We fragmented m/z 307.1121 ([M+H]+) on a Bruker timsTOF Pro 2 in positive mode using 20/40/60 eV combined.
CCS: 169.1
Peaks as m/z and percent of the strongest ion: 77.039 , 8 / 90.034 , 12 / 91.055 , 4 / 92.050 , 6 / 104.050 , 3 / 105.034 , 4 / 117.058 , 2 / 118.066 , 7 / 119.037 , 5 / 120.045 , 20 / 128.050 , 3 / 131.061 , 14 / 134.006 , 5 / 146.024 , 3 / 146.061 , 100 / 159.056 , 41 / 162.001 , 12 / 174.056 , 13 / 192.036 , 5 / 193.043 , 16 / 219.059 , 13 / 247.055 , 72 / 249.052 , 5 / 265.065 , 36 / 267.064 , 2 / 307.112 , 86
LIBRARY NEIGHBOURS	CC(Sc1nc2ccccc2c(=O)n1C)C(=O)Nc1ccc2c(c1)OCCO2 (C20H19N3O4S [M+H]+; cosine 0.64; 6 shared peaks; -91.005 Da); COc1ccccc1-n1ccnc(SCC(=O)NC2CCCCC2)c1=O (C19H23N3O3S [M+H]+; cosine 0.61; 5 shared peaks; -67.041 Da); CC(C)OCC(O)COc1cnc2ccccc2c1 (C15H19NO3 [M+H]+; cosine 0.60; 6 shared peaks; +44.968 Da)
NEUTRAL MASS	306.1038
FORMULA	C15H18N2O3S
FRAGMENTS	265.065 C12H13N2O3S+; 247.055 C12H11N2O2S+; 159.056 C9H7N2O+
NEUTRAL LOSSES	C3H6 (propene) to 265.065
GROUPS	ester, thioether, benzene ring, pyrimidine
SMILES	CCCOC(=O)C(C)Sc1nc2ccccc2c(=O)n1C
